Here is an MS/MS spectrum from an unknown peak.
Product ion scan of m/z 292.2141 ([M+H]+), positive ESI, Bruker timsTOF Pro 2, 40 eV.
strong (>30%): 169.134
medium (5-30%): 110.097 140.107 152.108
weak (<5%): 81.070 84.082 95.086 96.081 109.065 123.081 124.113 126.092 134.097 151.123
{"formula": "C15H25N5O", "groups": "amide; tertiary amine; piperidine", "smiles": "NC(=O)CCC1CCCN(Cc2nnc3n2CCCC3)C1"}
